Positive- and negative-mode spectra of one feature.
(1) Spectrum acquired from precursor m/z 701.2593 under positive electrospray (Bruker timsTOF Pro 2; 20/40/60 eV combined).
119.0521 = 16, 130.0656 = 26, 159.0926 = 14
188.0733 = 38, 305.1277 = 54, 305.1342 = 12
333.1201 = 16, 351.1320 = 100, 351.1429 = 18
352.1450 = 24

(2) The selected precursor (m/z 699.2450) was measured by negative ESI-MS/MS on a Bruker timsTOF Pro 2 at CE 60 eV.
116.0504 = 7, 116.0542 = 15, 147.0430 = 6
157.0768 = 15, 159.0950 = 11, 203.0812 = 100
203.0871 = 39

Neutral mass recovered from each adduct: 350.1260 from 701.2593 as [2M+H]+, 350.1261 from 699.2450 as [2M-H]-.
From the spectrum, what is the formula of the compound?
C20H18N2O4
Label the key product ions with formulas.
from the [2M+H]+ precursor, 188.0733 C11H10NO2+; 159.0926 C10H11N2+; 130.0656 C9H8N+; 119.0521 C8H7O+
Q: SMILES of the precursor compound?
O=C(O)C(Cc1c[nH]c2ccccc12)NC(=O)C1COc2ccccc21
